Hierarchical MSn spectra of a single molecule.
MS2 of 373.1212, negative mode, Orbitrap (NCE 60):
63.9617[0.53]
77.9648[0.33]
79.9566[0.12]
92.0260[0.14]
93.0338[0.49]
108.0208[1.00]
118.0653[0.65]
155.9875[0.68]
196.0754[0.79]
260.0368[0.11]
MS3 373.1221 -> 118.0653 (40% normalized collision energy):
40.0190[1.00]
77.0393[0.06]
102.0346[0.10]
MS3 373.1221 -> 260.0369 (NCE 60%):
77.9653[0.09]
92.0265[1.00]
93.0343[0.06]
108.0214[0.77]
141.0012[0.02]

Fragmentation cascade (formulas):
C19H21N2O4S- -(C11H13NO4S)-> C8H8N-
What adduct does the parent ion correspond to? [M-H]-
Which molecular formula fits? C19H22N2O4S
Structure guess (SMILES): CC(NS(=O)(=O)c1ccc(OCC(=O)NC2CC2)cc1)c1ccccc1
